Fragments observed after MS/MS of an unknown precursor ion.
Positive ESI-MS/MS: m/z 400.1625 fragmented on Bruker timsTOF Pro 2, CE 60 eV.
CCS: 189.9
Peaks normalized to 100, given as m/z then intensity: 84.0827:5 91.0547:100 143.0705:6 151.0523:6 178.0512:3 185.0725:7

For [M+Na]+ the neutral molecule weighs 400.1625 - 22.9892 = 377.1733.
Accurate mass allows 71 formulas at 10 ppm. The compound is C22H23N3O3 (-1.8 ppm, 13 rings plus double bonds).
Annotated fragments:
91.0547 C7H7+, loss of C15H16N3NaO3; benzyl/tropylium
84.0827 C5H10N+, loss of C17H13N2NaO3
This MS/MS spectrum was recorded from c1ccccc1Cn1cc(CNCC2(C(=O)O)COC2)c(-c2ccccc2)n1, which has the formula C22H23N3O3.
